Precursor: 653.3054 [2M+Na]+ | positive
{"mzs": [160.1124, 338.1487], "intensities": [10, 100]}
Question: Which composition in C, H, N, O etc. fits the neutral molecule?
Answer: C17H21N3O3
Question: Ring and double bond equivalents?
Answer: 9
Question: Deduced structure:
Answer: CN(Cc1nc(C(=O)O)co1)C1CCCN(c2ccccc2)C1
Question: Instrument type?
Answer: Bruker timsTOF Pro 2
Question: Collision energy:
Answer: 40 eV
Question: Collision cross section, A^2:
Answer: 253.0
